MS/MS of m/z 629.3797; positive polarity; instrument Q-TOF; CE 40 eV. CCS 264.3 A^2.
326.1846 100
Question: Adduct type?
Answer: [2M+Na]+
Question: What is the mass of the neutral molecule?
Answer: 303.1947
Question: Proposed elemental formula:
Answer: C17H25N3O2
Question: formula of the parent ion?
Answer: C34H50N6NaO4+
